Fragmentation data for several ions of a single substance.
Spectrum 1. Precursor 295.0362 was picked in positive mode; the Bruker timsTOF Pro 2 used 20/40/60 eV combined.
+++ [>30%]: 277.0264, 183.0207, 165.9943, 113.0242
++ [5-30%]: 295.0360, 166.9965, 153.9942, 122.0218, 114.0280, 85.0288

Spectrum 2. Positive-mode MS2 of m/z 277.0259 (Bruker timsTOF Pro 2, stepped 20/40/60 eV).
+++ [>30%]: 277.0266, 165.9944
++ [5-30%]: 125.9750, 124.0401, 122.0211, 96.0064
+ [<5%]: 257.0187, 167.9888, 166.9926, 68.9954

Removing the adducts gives 294.0289 from 295.0362 as [M+H]+; 294.0292 from 277.0259 as [M+H-H2O]+.
1. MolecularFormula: C10H9F3N2O3S
2. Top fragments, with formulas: from the [M+H]+ precursor, 277.0264 C10H8F3N2O2S+, 113.0242 C5H5O3+, 85.0288 C4H5O2+
3. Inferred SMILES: O=C(O)C1CC1C(=O)NCc1nc(C(F)(F)F)cs1
4. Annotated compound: 2-({[4-(trifluoromethyl)-1,3-thiazol-2-yl]methyl}carbamoyl)cyclopropane-1-carboxylic acid
